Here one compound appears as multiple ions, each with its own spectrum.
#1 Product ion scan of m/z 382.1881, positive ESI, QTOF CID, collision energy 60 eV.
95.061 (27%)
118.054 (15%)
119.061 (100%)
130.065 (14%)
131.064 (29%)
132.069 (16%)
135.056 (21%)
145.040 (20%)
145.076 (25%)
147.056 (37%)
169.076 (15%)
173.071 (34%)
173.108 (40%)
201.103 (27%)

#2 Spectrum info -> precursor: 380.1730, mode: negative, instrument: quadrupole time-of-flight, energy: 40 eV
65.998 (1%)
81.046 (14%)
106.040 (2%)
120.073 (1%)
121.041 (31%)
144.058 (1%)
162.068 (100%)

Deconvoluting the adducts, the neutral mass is 381.1808 from 382.1881 as [M+H]+; 381.1803 from 380.1730 as [M-H]-.
1. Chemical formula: C20H23N5O3
2. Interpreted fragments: from the [M-H]- precursor, 162.068 C8H8N3O-; 81.046 C4H5N2-
3. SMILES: Cc1cnn(Cc2cc(C(=O)Nc3ccccc3N3CCC(O)CC3)no2)c1
